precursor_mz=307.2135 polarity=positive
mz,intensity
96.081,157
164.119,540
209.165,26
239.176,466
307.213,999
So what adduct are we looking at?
[M+H]+
What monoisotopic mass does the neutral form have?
306.2056
Which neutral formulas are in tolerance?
C9H26N10S (-0.1 ppm), C16H26N4O2 (+2.1 ppm), C9H23FN10O (+7.2 ppm), C13H30N4O2S (-8.9 ppm), C11H24F2N8 (-9.7 ppm); 11 CHNOPSFCl formulas within 10 ppm
Which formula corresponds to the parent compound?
C16H26N4O2
Formula, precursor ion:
C16H27N4O2+
What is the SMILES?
CC1CN(C(=O)CN2CCCC2Cn2cccn2)CC(C)O1
Compound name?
1-(2,6-dimethylmorpholin-4-yl)-2-{2-[(1H-pyrazol-1-yl)methyl]pyrrolidin-1-yl}ethan-1-one
MS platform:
Bruker timsTOF Pro 2
Collision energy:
20 eV
Collision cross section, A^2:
175.8
